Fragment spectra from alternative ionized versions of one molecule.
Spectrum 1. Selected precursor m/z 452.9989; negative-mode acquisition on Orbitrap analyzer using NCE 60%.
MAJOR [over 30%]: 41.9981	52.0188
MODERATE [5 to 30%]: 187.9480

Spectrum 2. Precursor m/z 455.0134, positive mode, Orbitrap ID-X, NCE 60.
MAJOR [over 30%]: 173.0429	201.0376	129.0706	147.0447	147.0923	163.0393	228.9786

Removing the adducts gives 454.0062 from 452.9989 as [M-H]-, 454.0061 from 455.0134 as [M+H]+.
1. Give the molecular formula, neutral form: C18H15ClN2O6S2
2. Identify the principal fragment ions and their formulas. from the [M+H]+ precursor, 228.9786 C12H5OS2+; 201.0376 C12H9OS+; 163.0393 C9H7O3+; 147.0447 C9H7O2+
3. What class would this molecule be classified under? Organoheterocyclic compounds > Benzodioxoles
4. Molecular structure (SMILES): Cc1cc2c(cc1CC(=O)c1sccc1S(=O)(=O)Nc1onc(C)c1Cl)OCO2
5. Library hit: Sitaxsentan
